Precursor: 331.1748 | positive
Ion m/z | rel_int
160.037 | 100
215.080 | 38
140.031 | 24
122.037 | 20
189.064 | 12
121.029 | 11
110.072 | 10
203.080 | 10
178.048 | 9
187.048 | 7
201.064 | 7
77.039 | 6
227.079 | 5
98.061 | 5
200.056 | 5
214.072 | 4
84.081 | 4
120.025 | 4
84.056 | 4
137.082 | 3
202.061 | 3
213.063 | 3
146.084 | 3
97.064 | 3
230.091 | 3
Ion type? [M+H]+. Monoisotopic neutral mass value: 330.1667. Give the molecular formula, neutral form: C15H21F3N4O. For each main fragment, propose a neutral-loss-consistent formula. 215.080 C10H10F3N2+, 160.037 C7H5F3N+, 140.031 C7H4F2N+. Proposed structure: Cc1cc(C(F)(F)F)cc(N2CCN(CCN(C)C)C(=O)C2)n1. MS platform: Bruker timsTOF Pro 2. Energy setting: 60 eV. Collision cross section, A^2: 179.5.
